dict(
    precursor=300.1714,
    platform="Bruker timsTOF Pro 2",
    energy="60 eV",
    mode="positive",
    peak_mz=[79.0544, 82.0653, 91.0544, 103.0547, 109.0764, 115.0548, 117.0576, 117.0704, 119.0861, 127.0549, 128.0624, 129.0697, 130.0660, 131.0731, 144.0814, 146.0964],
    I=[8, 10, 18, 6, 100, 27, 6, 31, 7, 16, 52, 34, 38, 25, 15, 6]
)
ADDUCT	[M+H]+
FORMULA	C17H21N3O2
SMILES	c1c(C)nn(CC(=O)N2CCc3ccccc3C2CO)c1C
NAME	2-(3,5-dimethyl-1H-pyrazol-1-yl)-1-[1-(hydroxymethyl)-1,2,3,4-tetrahydroisoquinolin-2-yl]ethan-1-one
